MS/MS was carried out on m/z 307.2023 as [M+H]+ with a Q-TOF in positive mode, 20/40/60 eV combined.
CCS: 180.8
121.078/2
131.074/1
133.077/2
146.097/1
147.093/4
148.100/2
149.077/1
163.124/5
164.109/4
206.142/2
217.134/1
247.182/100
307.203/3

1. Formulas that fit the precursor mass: C10H26N8OS (0.0 ppm), C17H26N2O3 (+2.2 ppm), C15H28F2N2S (+2.9 ppm), C12H27ClN6O (+5.0 ppm); 14 CHNOPSFCl formulas within 10 ppm
2. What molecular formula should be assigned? C17H26N2O3
3. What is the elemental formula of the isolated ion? C17H27N2O3+
4. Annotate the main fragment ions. 247.182 C15H23N2O+, 164.109 C10H14NO+, 163.124 C10H15N2+, 147.093 C9H11N2+
5. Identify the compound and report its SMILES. CCC(Nc1ccc(C)c(NC(=O)C(C)(C)C)c1)C(=O)OC
